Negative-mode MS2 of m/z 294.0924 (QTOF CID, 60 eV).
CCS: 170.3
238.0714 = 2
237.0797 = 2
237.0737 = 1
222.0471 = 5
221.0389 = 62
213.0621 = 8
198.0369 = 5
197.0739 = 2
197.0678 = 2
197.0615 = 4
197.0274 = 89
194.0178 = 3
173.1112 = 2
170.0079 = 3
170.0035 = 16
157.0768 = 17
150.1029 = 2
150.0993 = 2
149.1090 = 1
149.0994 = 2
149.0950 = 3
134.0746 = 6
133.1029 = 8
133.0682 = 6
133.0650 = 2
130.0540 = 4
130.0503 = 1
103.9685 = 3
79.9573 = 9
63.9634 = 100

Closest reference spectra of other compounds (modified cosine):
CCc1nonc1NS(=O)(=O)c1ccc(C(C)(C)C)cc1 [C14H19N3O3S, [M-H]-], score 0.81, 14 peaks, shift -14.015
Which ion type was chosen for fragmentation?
[M-H]-
Neutral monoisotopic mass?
295.0991
Which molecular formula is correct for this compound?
C13H17N3O3S
Which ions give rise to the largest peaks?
133.1029 C10H13-, 79.9573 O3S-, 63.9634 O2S-
Structural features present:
sulfonamide; benzene ring
SMILES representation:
CCc1ccc(S(=O)(=O)Nc2nonc2C)cc1CC
